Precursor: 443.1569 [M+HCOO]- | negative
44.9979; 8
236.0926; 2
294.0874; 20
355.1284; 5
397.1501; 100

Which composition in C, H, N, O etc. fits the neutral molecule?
C20H22N4O5
What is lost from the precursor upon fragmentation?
CH2O2 (formic acid from the adduct) to 397.1501
Which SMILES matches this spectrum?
C(C(=O)OCC(=O)N(C)C)c1ccc(OC(=O)c2ccc(N=C(N)N)cc2)cc1
Structure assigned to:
Camostat Mesilate
Which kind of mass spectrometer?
Orbitrap ID-X
Energy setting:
15% (normalized)
